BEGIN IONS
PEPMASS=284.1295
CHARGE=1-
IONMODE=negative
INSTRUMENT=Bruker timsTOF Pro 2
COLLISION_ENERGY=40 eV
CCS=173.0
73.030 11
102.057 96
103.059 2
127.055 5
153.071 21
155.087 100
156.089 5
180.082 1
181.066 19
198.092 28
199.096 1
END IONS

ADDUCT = [M-H]-
NEUTRAL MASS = 285.1365
FRAGMENTS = 198.092 C13H12NO-, 155.087 C12H11-, 102.057 C4H8NO2-
FORMULA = C17H19NO3
RDBE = 9
SMILES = CC(CNC(=O)CCc1ccc2ccccc2c1)C(=O)O
